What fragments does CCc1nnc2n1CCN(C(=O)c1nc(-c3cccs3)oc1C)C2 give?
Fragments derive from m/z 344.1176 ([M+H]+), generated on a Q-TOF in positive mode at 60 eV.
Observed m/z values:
mz,intensity,formula
68.9796,3,
94.9951,16,
110.9899,3,
122.0063,100,C6H4NS+
124.0022,5,
150.0013,20,C7H4NOS+
164.0169,7,C8H6NOS+
192.0118,5,C9H6NO2S+
CCS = 184.7
